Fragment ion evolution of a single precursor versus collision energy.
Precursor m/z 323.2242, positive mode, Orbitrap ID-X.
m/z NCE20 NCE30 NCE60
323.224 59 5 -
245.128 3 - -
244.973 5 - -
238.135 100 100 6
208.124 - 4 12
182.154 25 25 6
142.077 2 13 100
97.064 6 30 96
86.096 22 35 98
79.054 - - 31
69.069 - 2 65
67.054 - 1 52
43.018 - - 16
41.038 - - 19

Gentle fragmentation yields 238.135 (C12H17FN3O+) as the main ion, while stronger fragmentation makes 142.077 (C6H9FN3+) the main ion.
1. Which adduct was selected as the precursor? [M+H]+
2. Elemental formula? C17H27FN4O
3. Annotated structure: Cc1nc(C)c(F)c(NCC2(N3CCCCC3)CCOCC2)n1
